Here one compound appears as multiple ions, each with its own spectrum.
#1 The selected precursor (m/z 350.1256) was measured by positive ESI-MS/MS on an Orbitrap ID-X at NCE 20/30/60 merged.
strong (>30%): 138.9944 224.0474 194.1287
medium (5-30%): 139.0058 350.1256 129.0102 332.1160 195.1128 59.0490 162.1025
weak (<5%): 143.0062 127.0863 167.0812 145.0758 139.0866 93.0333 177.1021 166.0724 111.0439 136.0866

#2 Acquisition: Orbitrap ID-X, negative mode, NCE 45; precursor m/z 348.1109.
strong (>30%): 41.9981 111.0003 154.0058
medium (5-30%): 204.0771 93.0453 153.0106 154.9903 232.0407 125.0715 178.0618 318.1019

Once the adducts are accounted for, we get 349.1183 from 350.1256 as [M+H]+, 349.1182 from 348.1109 as [M-H]-.
Q: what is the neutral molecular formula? C17H20ClN3O3
Which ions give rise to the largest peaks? from the [M-H]- precursor, 204.0771 C10H10N3O2-; 154.0058 C7H5ClNO-; 111.0003 C6H4Cl-; 93.0453 C5H5N2-; 41.9981 CNO-
Structural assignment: COCCn1cc(C2OCCC2NC(=O)c2ccc(Cl)cc2)cn1
